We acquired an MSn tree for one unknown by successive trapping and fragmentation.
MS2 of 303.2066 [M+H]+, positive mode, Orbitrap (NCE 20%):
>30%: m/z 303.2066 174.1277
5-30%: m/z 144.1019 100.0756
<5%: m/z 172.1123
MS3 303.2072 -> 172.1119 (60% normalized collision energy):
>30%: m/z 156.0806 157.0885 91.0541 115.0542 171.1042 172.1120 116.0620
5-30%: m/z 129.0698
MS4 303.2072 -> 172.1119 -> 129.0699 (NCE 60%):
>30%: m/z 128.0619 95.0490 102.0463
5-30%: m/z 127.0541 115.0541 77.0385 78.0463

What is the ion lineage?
C18H27N2O2+ -(C6H13NO2)-> C12H14N+ -(C2H5N)-> C10H9+
Q: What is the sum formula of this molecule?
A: C18H26N2O2
Q: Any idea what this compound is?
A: 1-(4-morpholinyl)-3-(2,3,5-trimethyl-1H-indol-1-yl)-2-propanol
Q: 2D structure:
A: Cc1ccc2c(c1)c(C)c(C)n2CC(O)CN1CCOCC1
